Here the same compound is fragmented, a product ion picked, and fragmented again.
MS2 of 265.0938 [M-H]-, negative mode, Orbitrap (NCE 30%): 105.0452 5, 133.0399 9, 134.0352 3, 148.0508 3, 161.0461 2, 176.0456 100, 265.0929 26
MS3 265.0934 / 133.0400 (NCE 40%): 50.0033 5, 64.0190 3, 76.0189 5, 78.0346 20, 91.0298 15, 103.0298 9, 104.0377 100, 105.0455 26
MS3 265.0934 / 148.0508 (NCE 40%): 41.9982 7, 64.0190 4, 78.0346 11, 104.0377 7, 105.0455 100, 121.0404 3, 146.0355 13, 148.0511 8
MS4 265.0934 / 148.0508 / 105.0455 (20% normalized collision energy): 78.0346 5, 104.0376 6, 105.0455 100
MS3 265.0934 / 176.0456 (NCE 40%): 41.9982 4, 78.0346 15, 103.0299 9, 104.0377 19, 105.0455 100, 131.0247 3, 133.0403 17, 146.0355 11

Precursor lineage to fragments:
C11H13N4O4-, minus C4H8N2O3 gives C7H5N2O-
C11H13N4O4-, minus C4H7NO3 gives C7H6N3O-, minus CHNO gives C6H5N2-
C11H13N4O4-, minus C3H7NO2 gives C8H6N3O2-
- Which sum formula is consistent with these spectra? C11H14N4O4
- Classification: Pyrrolopyrimidines
- Structure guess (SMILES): O=c1nc[nH]c2c(C3NC(CO)C(O)C3O)c[nH]c12
- Identify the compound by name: Forodesine
